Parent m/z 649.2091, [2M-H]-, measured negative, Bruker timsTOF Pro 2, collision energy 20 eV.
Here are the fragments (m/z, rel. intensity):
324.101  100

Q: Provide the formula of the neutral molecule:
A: C16H20ClNO4
Q: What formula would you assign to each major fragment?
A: 324.101 C16H19ClNO4-
